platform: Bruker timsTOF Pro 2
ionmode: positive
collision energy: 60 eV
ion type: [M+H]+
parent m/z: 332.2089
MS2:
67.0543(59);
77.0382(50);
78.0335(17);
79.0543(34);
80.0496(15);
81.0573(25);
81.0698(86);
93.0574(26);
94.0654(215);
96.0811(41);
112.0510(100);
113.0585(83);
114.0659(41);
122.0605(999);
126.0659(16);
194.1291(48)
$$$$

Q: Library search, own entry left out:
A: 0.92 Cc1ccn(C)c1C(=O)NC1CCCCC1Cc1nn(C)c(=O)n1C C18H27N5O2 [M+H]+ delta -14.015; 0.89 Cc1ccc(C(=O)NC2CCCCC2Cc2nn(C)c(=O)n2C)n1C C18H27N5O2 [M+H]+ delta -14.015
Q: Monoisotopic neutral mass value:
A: 331.2008
Q: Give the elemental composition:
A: C17H25N5O2
Q: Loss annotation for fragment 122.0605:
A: C10H18N4O
Q: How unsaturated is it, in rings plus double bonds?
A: 8
Q: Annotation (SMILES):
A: Cc1ccc(C(=O)NC2CCCCC2Cc2n[nH]c(=O)n2C)n1C
